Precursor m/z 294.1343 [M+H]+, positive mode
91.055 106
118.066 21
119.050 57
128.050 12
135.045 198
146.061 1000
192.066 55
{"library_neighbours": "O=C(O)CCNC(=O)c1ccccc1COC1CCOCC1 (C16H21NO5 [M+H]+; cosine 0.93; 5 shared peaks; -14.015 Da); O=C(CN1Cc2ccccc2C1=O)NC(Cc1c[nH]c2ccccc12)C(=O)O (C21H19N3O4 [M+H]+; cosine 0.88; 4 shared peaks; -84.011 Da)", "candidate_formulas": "C8H19N7O3S (+0.1 ppm), C15H19NO5 (+2.4 ppm), C12H23NO5S (-9.1 ppm); 23 CHNOPSFCl formulas within 10 ppm", "formula": "C15H19NO5", "precursor_ion": "C15H20NO5+", "diagnostic_ions": "91.055 = benzyl/tropylium", "smiles": "O=C(O)CNC(=O)c1ccccc1COC1CCOCC1", "instrument": "Bruker timsTOF Pro 2", "collision_energy": "40 eV", "ccs": "170.6"}
